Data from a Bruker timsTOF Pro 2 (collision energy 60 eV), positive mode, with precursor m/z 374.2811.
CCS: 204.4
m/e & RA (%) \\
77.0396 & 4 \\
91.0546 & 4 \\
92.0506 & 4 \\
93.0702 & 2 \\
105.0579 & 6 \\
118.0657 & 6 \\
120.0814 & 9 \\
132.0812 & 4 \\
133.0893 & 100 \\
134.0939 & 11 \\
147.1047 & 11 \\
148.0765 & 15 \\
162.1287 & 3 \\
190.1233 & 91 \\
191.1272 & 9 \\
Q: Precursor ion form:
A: [M+H]+
Q: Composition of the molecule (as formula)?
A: C22H35N3O2
Q: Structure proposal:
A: CCCN(CC)c1ccc(C(=O)N2CCN(CC3CCOCC3)CC2)cc1
Q: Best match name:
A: N-ethyl-4-{4-[(oxan-4-yl)methyl]piperazine-1-carbonyl}-N-propylaniline
